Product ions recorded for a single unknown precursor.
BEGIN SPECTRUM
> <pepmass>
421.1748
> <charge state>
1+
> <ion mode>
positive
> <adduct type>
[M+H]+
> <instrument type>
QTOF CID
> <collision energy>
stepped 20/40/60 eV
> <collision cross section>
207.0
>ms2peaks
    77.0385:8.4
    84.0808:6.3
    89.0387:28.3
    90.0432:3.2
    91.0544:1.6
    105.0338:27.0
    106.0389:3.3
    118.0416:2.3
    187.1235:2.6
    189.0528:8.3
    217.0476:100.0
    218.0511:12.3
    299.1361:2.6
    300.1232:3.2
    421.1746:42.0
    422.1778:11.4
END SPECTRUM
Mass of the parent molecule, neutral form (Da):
420.1661
What's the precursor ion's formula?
C22H24F3N2O3+
What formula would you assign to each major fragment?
300.1232 C15H17F3NO2+; 217.0476 C10H8F3O2+; 189.0528 C9H8F3O+; 105.0338 C7H5O+; 89.0387 C7H5+; 84.0808 C5H10N+; 77.0385 C6H5+
Annotation, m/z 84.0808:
C5H10N+
Precursor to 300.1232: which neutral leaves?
C7H7NO
Class-specific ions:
105.0338 = benzoyl, 84.0808 = tetrahydropyridinium (piperidine type), 77.0385 = phenyl
Deduce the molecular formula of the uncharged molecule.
C22H23F3N2O3
What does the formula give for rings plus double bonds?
11
Annotated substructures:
amide, benzene ring, piperidine, trifluoromethyl
Structure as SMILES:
O=C(NC1CCN(C(=O)c2ccc(COCC(F)(F)F)cc2)CC1)c1ccccc1
Annotated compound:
N-(1-{4-[(2,2,2-trifluoroethoxy)methyl]benzoyl}piperidin-4-yl)benzamide
